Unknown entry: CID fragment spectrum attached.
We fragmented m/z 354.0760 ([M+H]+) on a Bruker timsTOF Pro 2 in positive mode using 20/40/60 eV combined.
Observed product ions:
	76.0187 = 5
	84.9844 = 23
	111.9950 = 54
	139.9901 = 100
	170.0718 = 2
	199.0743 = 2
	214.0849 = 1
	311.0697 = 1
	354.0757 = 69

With [M+H]+ as the ion type, we get M = 354.0760 - 1.0073 = 353.0687.
Mass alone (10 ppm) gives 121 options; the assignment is C17H12ClN5O2, error +2.2 ppm, RDBE 14.
Annotated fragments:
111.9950 C5H3ClN+, loss of C12H10N4O2
76.0187 C5H2N+, loss of C12H11ClN4O2
Name: 1-{3-[5-(3-chloropyridin-4-yl)-1,2,4-oxadiazol-3-yl]phenyl}-5-methyl-2,3-dihydro-1H-imidazol-2-one; Formula: C17H12ClN5O2; SMILES: Cc1c[nH]c(=O)n1-c1cccc(-c2noc(-c3ccncc3Cl)n2)c1
